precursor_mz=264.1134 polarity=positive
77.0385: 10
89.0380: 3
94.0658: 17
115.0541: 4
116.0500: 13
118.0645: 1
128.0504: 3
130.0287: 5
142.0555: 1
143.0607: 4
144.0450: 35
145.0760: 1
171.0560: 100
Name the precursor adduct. [M+H]+
If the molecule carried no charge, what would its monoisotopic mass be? 263.1059
Formulas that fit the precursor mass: C8H15ClFN7 (-0.1 ppm), C16H13N3O (+1.0 ppm), C13H14FN3O2 (-3.3 ppm), C15H18ClNO (-6.0 ppm); 16 CHNOPSFCl formulas within 10 ppm
Top-ranked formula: C16H13N3O
Rings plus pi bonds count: 12
Q: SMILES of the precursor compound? [nH]1cc(C(=O)Nc2ccccc2)c(-c2ccccc2)n1
What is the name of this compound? N,3-diphenyl-1H-pyrazole-4-carboxamide
Which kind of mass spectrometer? Bruker timsTOF Pro 2
Energy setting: 40 eV
Collision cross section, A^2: 159.1
